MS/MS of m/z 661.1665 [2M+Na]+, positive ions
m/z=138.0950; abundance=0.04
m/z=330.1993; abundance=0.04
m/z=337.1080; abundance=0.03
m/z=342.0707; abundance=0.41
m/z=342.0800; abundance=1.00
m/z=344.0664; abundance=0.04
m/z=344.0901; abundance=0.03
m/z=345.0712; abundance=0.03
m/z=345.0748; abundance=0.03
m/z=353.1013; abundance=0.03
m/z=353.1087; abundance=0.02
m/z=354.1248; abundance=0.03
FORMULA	C16H17NO4S
RDBE	9
SMILES	Cc1c(C(=O)N2CCOC(CC(=O)O)C2)sc2ccccc12
INSTRUMENT	Bruker timsTOF Pro 2
COLLISION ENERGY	40 eV
CCS	246.6
